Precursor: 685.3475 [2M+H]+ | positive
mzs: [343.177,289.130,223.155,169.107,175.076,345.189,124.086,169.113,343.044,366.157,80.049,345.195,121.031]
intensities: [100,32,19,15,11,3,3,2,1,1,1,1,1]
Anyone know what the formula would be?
C18H22N4O3
Tentative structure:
c1cnnn1CC1(O)CCN(C(=O)c2ccccc2OCC2CC2)C1
Instrument:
Bruker timsTOF Pro 2
Energy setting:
40 eV
Collision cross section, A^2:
244.9
